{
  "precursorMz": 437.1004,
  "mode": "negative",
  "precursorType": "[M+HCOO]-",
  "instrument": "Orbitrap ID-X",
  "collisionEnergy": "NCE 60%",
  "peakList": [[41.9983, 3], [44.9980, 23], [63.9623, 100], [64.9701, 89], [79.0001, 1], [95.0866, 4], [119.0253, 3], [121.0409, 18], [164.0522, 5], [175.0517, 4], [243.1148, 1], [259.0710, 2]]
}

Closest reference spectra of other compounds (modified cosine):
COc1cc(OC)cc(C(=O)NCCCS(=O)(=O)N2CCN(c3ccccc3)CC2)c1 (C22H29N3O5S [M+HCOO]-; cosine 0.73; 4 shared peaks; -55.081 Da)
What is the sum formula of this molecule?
C16H19F3N2O4S
What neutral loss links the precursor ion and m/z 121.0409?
C11H15F3O5S
SMILES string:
C(Oc1ccc(CNC(=O)C2CC23CCS(=O)(=O)CC3)cn1)C(F)(F)F
